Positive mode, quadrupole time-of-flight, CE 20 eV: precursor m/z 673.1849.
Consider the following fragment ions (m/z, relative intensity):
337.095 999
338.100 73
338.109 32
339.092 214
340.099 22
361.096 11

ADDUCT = [2M+H]+
FORMULA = C16H17ClN2O4
